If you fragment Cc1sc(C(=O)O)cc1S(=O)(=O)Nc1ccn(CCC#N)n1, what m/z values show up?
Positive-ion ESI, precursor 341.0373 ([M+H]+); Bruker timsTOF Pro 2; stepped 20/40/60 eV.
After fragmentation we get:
323.027	100	C12H11N4O3S2+
270.001	22	C9H8N3O3S2+
96.056	22	C4H6N3+
136.075	19
96.003	13	C5H4S+
94.995	11	C5H3S+
186.952	9	C6H3O3S2+
135.067	9	C6H7N4+
341.037	6	C12H13N4O4S2+
123.998	4	C4H2N3S+
188.967	4	C6H5O3S2+
125.006	4	C6H5OS+
CCS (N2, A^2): 240.6
